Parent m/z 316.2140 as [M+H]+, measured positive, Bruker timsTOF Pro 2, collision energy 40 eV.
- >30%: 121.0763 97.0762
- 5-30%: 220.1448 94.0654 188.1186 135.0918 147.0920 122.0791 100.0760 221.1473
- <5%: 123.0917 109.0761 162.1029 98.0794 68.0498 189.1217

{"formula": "C17H25N5O", "smiles": "CCc1ncc(CN2CC(OC)CC2c2nc(C)c(C)[nH]2)cn1"}
